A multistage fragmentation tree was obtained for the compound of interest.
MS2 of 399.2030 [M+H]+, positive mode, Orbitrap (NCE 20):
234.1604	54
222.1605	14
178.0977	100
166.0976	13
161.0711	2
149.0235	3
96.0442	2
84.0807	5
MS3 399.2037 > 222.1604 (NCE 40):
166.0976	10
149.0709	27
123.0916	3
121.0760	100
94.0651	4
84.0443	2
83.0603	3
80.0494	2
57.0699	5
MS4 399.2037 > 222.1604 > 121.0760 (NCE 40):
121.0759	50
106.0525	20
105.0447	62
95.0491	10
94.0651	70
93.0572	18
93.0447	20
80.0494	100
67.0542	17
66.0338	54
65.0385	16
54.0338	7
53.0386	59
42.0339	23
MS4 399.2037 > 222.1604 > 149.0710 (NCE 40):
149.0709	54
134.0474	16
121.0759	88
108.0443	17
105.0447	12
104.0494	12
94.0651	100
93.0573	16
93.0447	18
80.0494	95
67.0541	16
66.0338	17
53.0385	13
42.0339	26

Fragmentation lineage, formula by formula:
C21H27N4O4+ -(C9H7NO3)-> C12H20N3O+ -(C5H11NO)-> C7H9N2+
C21H27N4O4+ -(C9H7NO3)-> C12H20N3O+ -(C4H11N)-> C8H9N2O+
1. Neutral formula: C21H26N4O4
2. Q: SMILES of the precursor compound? Cn1cc(C2C(CNC(=O)c3cccc(C(=O)O)c3)CC(=O)N2C(C)(C)C)cn1
